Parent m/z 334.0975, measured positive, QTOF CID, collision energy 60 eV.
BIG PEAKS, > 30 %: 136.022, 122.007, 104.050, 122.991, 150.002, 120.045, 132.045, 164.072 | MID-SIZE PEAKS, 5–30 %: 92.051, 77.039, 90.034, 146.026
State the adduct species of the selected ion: [M+H]+. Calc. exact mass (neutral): 333.0896. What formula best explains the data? C14H15N5O3S. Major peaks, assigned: 136.022 C7H6NS+, 120.045 C7H6NO+, 104.050 C7H6N+. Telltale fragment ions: 77.039 = phenyl. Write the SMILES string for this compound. C(=O)(OC)c1cccc(NC(=O)CSc2nnnn2C2CC2)c1.
